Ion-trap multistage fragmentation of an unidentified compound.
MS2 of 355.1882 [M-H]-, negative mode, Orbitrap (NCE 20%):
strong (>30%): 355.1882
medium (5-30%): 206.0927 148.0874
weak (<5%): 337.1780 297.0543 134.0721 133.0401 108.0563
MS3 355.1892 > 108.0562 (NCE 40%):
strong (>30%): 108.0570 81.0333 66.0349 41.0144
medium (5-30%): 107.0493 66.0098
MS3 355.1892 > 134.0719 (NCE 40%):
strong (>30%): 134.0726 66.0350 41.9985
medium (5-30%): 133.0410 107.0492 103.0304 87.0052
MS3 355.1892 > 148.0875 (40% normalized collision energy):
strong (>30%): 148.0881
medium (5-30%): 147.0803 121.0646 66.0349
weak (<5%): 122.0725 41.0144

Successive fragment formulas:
C18H23N6O2- -(C13H17N3O2)-> C5H6N3-
C18H23N6O2- -(C11H15N3O2)-> C7H8N3-
C18H23N6O2- -(C10H13N3O2)-> C8H10N3-
Formula: C18H24N6O2
Smiles: CN(C)c1ncccc1C(=O)NCC1CCC(c2nc(C3CC3)n[nH]2)O1
Name: N-{[(2R,5S)-5-(3-cyclopropyl-1H-1,2,4-triazol-5-yl)oxolan-2-yl]methyl}-2-(dimethylamino)pyridine-3-carboxamide
